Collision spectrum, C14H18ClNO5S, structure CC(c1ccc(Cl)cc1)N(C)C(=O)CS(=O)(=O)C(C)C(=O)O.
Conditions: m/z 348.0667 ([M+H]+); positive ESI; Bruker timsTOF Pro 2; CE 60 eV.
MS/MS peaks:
(77.0387,32%)
(102.0470,4%)
(103.0548,100%)
(118.0470,4%)
(139.0318,21%)
(146.0410,3%)
